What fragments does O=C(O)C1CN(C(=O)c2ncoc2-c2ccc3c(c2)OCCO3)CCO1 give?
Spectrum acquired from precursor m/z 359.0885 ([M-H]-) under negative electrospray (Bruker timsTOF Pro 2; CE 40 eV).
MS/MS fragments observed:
118.0306	30
130.0515	3
144.0463	8
146.0249	86
172.0411	11
174.0202	100
202.0511	77
214.0495	3
CCS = 176.9
